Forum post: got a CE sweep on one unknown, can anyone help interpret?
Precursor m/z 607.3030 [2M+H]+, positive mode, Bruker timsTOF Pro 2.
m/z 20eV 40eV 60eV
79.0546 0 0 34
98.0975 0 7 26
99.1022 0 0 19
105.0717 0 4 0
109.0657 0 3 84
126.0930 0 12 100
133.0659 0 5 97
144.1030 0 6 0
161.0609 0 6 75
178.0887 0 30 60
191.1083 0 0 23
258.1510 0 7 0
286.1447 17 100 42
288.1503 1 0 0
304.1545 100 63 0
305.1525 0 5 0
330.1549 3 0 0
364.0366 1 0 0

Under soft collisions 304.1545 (C17H22NO4+) leads; under hard collisions 126.0930 (C7H12NO+) leads.
Key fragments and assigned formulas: 304.1545 C17H22NO4+, 286.1447 C17H20NO3+, 178.0887 C10H12NO2+, 161.0609 C10H9O2+, 133.0659 C9H9O+, 126.0930 C7H12NO+, 109.0657 C7H9O+, 98.0975 C6H12N+. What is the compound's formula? C17H21NO4. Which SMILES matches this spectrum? O=C(O)C(CNC(=O)C1COc2ccccc2C1)CC1CC1. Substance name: 2-(cyclopropylmethyl)-3-[(3,4-dihydro-2H-1-benzopyran-3-yl)formamido]propanoic acid.
